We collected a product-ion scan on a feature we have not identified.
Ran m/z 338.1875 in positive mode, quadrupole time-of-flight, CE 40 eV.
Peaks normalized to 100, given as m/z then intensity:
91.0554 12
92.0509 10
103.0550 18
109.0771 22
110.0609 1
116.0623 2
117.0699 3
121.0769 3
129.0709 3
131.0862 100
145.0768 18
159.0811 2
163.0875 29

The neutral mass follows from [M+H]+ as 338.1875 - 1.0073 = 337.1802 Da.
Mass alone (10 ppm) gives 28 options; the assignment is C20H23N3O2, error +3.5 ppm, RDBE 11.
Explained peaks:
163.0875 C9H11N2O+, loss of C11H13NO
145.0768 C9H9N2+, loss of C11H15NO2
131.0862 C10H11+, loss of C10H13N3O2
129.0709 C10H9+, loss of C10H15N3O2
109.0771 C6H9N2+, loss of C14H15NO2
103.0550 C8H7+, loss of C12H17N3O2
92.0509 C6H6N+, loss of C14H18N2O2
91.0554 C7H7+, loss of C13H17N3O2
Interpreted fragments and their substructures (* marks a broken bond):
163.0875 *CCC(=O)Nc1cccc(C)n1
131.0862 *C1(c2ccccc2)CCC1
129.0709 *C1(c2ccccc2)CCC1
109.0771 *Nc1cccc(C)n1
Output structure Cc1cccc(NC(=O)CCNC(=O)C2(c3ccccc3)CCC2)n1, formula C20H23N3O2.
